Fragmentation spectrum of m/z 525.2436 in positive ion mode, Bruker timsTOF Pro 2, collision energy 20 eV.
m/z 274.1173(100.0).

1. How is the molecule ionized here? [2M+Na]+
2. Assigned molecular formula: C12H17N3O3
3. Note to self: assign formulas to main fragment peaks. 274.1173 C12H17N3NaO3+
